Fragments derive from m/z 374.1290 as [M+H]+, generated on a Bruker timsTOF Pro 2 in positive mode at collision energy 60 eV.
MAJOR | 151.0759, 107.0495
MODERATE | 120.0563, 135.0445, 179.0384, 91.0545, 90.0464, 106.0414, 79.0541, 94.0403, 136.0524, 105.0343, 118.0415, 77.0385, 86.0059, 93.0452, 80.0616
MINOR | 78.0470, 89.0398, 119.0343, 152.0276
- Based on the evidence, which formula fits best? C17H19N5O3S
- Best-matching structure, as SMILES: COc1ccc(CNC(=O)C(C)Sc2ncc(C#N)c(N)n2)cc1OC
